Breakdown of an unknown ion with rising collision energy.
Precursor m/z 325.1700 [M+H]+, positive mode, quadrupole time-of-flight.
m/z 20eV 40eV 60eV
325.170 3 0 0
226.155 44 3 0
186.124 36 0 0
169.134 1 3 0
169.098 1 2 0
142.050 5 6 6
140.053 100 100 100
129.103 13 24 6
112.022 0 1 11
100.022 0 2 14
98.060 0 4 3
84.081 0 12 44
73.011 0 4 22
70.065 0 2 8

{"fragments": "226.155 C11H20N3O2+; 186.124 C8H16N3O2+; 140.053 C7H10NS+; 129.103 C6H13N2O+; 100.022 C4H6NS+; 84.081 C5H10N+", "formula": "C15H24N4O2S", "name": "2-{[2-(4-methyl-1,3-thiazol-2-yl)propan-2-yl]amino}-N-(2-oxoazepan-3-yl)acetamide", "smiles": "C(=O)(CNC(C)(C)c1nc(C)cs1)NC1CCCCNC1=O"}
